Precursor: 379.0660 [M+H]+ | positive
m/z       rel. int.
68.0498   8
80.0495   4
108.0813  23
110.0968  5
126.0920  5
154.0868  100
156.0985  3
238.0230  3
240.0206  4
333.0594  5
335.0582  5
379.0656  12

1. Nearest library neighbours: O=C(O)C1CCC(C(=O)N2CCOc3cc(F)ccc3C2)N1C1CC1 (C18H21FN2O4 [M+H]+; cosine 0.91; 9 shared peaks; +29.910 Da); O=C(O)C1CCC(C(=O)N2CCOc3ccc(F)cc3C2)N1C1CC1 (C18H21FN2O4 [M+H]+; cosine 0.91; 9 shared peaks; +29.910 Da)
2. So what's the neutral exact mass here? 378.0579
3. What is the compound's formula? C17H19BrN2O3
4. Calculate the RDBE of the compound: 9
5. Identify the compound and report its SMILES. O=C(O)C1CCC(C(=O)N2CCc3ccc(Br)cc32)N1C1CC1
6. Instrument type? Bruker timsTOF Pro 2
7. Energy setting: 20/40/60 eV combined
8. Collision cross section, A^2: 182.3
